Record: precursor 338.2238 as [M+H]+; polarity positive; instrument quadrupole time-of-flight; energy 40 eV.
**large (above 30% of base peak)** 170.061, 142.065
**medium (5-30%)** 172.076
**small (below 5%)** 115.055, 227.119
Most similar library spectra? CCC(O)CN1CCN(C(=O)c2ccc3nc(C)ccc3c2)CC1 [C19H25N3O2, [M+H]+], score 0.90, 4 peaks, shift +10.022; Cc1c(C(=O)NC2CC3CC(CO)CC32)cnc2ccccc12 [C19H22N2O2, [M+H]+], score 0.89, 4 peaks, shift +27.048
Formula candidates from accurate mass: C21H27N3O (+3.3 ppm), C15H29F2N3O3 (-3.5 ppm), C13H31N5O3S (+5.2 ppm), C10H27N9O4 (-6.2 ppm), C18H31N3OS (-6.7 ppm); 16 CHNOPSFCl formulas within 10 ppm
Formula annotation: C21H27N3O
Molecular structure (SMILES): Cc1nc2ccccc2cc1C(=O)N1CCCN(C2CCCC2)CC1
